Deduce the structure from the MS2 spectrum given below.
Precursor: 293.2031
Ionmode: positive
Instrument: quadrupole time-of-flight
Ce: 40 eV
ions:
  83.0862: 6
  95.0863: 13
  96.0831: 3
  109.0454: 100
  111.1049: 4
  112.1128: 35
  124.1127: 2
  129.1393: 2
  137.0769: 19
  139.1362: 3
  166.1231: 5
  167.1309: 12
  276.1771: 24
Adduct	[M+H]+
Precursor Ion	C17H26FN2O+
Neutral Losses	H3N (ammonia) to 276.1771
Formula	C17H25FN2O
Rdbe	6
Groups	amide; primary amine; benzene ring; piperidine; aryl fluoride
Smiles	CC(Cc1ccc(F)cc1)C(=O)N1CCCC(C)C1CN
